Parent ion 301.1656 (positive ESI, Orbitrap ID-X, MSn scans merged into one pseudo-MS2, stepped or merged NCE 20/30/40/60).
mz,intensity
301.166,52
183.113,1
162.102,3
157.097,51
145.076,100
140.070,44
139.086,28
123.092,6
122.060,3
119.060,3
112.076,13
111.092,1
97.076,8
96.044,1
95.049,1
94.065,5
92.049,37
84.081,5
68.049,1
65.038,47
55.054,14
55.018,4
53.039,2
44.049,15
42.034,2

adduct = [M+H]+
neutral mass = 300.1586
formula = C16H20N4O2
smiles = CC(NC(=O)C1CCN(C)C(=O)C1)c1nc2ccccc2[nH]1
